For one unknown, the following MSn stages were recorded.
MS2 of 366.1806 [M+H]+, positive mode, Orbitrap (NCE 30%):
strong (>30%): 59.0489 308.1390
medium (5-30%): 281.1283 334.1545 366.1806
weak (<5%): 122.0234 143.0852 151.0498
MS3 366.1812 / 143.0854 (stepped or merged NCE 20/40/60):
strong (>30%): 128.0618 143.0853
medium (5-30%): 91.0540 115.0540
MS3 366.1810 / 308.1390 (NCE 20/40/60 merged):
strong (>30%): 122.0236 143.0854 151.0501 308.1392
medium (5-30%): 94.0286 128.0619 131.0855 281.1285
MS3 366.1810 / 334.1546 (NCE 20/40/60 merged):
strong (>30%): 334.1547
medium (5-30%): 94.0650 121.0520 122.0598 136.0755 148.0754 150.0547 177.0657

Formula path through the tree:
C21H24N3O3+, minus C10H13N3O3 gives C11H11+
C21H24N3O3+, minus C3H6O gives C18H18N3O2+
C21H24N3O3+, minus CH4O gives C20H20N3O2+
Formula: C21H23N3O3
Smiles: COCCOc1cc(C(=O)N2CCC(C#N)(c3ccccc3)CC2)ccn1
